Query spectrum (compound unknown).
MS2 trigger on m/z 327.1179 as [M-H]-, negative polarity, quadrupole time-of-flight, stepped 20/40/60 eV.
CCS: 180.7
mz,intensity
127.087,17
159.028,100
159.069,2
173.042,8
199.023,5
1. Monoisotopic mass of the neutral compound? 328.1245
2. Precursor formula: C18H19N2O2S-
3. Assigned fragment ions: 199.023 C12H7OS-, 173.042 C11H9S-, 159.028 C10H7S-, 127.087 C6H11N2O-
4. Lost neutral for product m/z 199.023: C6H12N2O
5. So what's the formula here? C18H20N2O2S
6. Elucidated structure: c1c(SCC(=O)N(C)CC(=O)NC2CC2)ccc2ccccc12
